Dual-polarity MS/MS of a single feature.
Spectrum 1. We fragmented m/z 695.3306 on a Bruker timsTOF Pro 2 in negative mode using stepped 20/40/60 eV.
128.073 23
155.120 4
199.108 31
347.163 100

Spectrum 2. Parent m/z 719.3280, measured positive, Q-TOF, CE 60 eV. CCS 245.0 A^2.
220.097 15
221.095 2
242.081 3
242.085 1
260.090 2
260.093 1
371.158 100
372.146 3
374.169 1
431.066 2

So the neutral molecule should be 348.1689 from 695.3306 as [2M-H]-; 348.1694 from 719.3280 as [2M+Na]+.
{"formula": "C18H24N2O5", "fragments": "from the [2M-H]- precursor, 347.163 C18H23N2O5-, 199.108 C9H15N2O3-, 155.120 C8H15N2O-, 128.073 C6H10NO2-", "smiles": "C1CN(C(=O)CN(C)C(=O)Cc2ccccc2OC)CCC1C(=O)O"}
